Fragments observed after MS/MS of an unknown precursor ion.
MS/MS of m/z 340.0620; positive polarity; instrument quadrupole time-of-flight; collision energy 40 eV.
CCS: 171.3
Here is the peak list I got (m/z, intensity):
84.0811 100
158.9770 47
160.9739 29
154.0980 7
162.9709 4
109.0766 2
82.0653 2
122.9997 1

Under [M+H]+, neutral M equals 340.0620 - 1.0073 = 339.0547 Da.
Accurate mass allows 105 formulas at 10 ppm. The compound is C15H15Cl2N3O2 (+1.7 ppm, 9 rings plus double bonds).
Observed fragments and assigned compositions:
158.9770 C7H5Cl2+, loss of C8H11N3O2
154.0980 C7H12N3O+, loss of C8H4Cl2O
84.0811 C5H10N+, loss of C10H6Cl2N2O2; tetrahydropyridinium (piperidine type)
All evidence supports C15H15Cl2N3O2 with the connectivity Clc1c(Cl)cccc1CC(=O)N1CCCCC1c1ncon1.
